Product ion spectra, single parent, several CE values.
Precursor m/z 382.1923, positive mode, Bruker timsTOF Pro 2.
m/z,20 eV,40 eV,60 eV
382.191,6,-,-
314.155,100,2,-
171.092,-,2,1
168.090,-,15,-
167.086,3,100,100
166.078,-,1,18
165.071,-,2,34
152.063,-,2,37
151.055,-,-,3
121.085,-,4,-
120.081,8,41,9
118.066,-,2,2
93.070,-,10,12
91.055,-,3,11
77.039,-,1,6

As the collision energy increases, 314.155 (C22H20NO+) gives way to 167.086 (C13H11+) as the dominant ion.
Adduct: [M+H]+
Fragments: 314.155 C22H20NO+; 167.086 C13H11+; 166.078 C13H10+; 165.071 C13H9+; 120.081 C8H10N+; 93.070 C7H9+; 91.055 C7H7+
Formula: C25H23N3O
Smiles: c1ccccc1C(C(=O)NCc1ccc(Cn2cccn2)cc1)c1ccccc1
